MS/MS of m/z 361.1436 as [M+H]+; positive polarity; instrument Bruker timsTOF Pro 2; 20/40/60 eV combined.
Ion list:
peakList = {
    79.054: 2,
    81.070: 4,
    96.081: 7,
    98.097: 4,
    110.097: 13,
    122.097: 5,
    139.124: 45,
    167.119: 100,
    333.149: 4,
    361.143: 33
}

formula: C18H21ClN4O2
smiles: N#Cc1ccc(NC(=O)CCN2CC(=O)NC3CCCCC32)cc1Cl
